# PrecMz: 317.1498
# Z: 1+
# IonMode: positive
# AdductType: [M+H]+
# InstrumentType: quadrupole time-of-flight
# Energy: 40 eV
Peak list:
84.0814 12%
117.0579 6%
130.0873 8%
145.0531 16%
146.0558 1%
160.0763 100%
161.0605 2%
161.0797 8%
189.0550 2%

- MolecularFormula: C17H20N2O4
- Candidate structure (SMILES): N1(C(=O)Cc2c[nH]c3ccc(OC)cc23)CCCCC1C(=O)O
